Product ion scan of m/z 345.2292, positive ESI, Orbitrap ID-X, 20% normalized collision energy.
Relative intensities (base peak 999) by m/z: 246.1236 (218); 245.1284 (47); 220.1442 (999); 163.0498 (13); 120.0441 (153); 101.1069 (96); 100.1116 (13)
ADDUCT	[M+H]+
FORMULA	C19H28N4O2
SMILES	CN1CCN(C(=O)c2ccccc2NC(=O)NC2CCCCC2)CC1
